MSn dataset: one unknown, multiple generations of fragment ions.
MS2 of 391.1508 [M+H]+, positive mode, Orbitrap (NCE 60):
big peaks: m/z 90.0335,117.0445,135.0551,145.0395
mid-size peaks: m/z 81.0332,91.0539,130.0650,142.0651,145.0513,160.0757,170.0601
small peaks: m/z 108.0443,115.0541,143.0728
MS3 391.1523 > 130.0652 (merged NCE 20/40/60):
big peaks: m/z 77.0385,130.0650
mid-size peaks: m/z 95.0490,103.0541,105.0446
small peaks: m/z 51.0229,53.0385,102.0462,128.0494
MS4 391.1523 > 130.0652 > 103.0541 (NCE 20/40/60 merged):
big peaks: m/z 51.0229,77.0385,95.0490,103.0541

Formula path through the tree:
C20H19N6O3+ -(C11H11N5O3)-> C9H8N+ -(CHN)-> C8H7+
{"formula": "C20H18N6O3", "smiles": "c1ccc2[nH]cc(CC(NC(=O)c3cccc(-n4cnnn4)c3)C(=O)OC)c2c1"}
